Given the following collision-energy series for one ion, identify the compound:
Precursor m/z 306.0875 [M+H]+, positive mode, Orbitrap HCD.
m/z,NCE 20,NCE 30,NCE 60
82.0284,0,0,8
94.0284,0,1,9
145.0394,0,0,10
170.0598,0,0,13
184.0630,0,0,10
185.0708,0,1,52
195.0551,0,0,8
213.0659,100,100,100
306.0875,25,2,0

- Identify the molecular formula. C17H11N3O3
- SMILES: O=c1c2ccccc2nc(-c2ccco2)n1N=Cc1ccco1
